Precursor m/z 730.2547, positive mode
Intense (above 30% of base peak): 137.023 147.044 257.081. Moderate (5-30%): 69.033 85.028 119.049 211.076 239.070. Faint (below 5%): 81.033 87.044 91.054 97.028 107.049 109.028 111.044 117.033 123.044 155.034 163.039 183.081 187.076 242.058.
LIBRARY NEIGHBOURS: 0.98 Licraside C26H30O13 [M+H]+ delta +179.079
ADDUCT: [M+NH4]+
FORMULA: C32H40O18
PRECURSOR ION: C32H44NO18+
FRAGMENTS: 257.081 C15H13O4+, 239.070 C15H11O3+, 211.076 C14H11O2+, 147.044 C9H7O2+, 137.023 C7H5O3+, 119.049 C8H7O+, 85.028 C4H5O2+, 69.033 C4H5O+
CLASS: Flavonoids / Flavonoid glycosides
NP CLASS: Shikimates and Phenylpropanoids; Flavonoids; Flavanones
SMILES: O=C1CC(c2ccc(OC3OC(CO)C(O)C(O)C3OC3OCC(O)(CO)C3O)cc2)Oc2cc(OC3OC(CO)C(O)C(O)C3O)ccc21
NAME: Glucoquiritin apioside
INSTRUMENT: Orbitrap ID-X
COLLISION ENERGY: NCE 60
